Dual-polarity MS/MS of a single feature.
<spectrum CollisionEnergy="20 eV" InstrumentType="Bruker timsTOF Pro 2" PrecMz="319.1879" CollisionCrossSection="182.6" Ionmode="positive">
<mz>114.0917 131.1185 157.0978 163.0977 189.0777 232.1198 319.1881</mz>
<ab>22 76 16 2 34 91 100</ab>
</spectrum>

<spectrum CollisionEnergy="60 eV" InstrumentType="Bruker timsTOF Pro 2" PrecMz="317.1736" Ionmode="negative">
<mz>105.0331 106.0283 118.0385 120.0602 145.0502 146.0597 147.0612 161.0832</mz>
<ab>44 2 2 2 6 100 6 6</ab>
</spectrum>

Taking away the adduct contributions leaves 318.1806 from 319.1879 as [M+H]+, 318.1809 from 317.1736 as [M-H]-.
{"formula": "C15H22N6O2", "fragments": "from the [M-H]- precursor, 161.0832 C8H9N4-; 145.0502 C7H5N4-", "smiles": "Cc1nn(C)c2ncc(NC(=O)NCCN3CCOCC3)cc12"}
